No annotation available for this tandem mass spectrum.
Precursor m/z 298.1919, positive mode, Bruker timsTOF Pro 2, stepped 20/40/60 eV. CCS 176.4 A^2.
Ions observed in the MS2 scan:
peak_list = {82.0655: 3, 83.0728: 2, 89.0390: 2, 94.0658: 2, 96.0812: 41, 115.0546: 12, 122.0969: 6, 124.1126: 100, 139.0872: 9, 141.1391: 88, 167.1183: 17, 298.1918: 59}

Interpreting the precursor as [M+H]+ gives M = 298.1919 - 1.0073, i.e. 297.1846 Da.
Candidates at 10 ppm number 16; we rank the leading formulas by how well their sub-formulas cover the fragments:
C18H23N3O +1.7 ppm, 100%
C15H24FN3O2 -2.1 ppm, 96%
C15H27N3OS -9.6 ppm, 96%
C8H21F2N9O +3.1 ppm, 93%
Since C18H23N3O explains more fragment intensity than any rival, it was chosen (+1.7 ppm, RDBE 9).
Peak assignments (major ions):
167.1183 C9H15N2O+, loss of C9H9N
141.1391 C8H17N2+, loss of C10H7NO
139.0872 C7H11N2O+, loss of C11H13N
124.1126 C8H14N+, loss of C10H10N2O
122.0969 C8H12N+, loss of C10H12N2O
115.0546 C9H7+, loss of C9H17N3O
96.0812 C6H10N+, loss of C12H14N2O
Substructure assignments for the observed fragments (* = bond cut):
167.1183 *C(=O)NC1CCN2CCCCC12
141.1391 *NC1CCN2CCCCC12
124.1126 *C1CCN2CCCCC12
122.0969 *C1CCN2CCCCC12
So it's O=C(NCC#Cc1ccccc1)NC1CCN2CCCCC12, which fits C18H23N3O.
